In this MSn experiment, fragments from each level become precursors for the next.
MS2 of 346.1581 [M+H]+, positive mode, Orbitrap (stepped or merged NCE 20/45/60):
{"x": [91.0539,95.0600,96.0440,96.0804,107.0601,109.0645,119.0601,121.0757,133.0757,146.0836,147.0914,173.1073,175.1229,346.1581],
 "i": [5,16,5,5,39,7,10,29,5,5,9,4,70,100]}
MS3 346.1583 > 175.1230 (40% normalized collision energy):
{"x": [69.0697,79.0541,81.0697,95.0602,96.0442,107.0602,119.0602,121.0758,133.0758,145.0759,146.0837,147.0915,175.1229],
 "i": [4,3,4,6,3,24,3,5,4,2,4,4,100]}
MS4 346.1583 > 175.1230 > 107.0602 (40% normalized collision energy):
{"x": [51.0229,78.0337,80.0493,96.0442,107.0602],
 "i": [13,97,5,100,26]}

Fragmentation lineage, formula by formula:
C18H24N3O2S+ -(C7H9NO2S)-> C11H15N2+ -(C5H8)-> C6H7N2+
Formula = C18H23N3O2S
Smiles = Cc1cccc(S(=O)(=O)NCC2CCN(c3ccccn3)CC2)c1
